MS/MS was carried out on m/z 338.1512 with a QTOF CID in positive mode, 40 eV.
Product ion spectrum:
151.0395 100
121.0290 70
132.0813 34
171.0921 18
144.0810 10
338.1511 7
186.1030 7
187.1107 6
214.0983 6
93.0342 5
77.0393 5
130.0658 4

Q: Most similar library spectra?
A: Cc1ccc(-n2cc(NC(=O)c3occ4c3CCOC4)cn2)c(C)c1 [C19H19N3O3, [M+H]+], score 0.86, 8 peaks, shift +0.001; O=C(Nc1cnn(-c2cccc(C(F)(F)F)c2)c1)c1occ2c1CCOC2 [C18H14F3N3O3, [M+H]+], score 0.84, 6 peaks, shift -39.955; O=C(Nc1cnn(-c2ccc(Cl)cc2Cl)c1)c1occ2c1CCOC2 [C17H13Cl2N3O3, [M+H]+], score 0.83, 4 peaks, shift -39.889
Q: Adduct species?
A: [M+H]+
Q: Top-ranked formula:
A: C19H19N3O3
Q: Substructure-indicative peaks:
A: 77.0393 = phenyl
Q: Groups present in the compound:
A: amide, benzene ring, furan, pyrazole
Q: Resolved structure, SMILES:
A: CCc1c(NC(=O)c2occ3c2CCOC3)cnn1-c1ccccc1
Q: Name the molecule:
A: N-(5-ethyl-1-phenyl-1H-pyrazol-4-yl)-4H,6H,7H-furo[3,4-c]pyran-1-carboxamide
